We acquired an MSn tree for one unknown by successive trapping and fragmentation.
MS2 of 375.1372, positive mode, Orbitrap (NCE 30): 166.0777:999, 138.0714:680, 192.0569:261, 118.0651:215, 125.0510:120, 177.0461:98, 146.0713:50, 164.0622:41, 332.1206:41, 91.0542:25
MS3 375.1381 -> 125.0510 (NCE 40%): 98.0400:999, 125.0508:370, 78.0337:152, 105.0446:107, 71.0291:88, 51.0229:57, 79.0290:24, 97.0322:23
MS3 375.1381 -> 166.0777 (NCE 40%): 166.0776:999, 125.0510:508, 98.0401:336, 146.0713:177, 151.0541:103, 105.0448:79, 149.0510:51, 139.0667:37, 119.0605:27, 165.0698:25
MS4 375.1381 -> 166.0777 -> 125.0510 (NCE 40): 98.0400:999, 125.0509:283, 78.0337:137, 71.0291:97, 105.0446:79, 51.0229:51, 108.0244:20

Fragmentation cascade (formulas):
C17H17F2N6O2+ -(C11H11FN4O2)-> C6H6FN2+
Which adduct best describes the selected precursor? [M+H]+. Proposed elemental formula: C17H16F2N6O2. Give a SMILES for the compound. Cc1nnnn1-c1cc(NC(=O)NCC(O)c2ccc(F)cc2)ccc1F.
